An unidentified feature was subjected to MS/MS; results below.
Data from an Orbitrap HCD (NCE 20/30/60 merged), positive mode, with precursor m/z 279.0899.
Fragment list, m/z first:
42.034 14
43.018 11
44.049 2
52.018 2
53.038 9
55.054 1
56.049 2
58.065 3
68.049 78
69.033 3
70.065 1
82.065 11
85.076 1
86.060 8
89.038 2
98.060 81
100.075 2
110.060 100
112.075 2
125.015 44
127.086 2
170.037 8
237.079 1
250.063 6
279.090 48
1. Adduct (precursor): [M+H]+
2. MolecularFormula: C14H15ClN2O2
3. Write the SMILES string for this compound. c1ccc(CC(=O)NCc2c(C)noc2C)cc1Cl
